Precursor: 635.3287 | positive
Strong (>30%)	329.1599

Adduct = [2M+Na]+
Formula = C15H22N4O3
Rdbe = 7
Instrument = Bruker timsTOF Pro 2
Collision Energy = stepped 20/40/60 eV
Ccs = 248.7
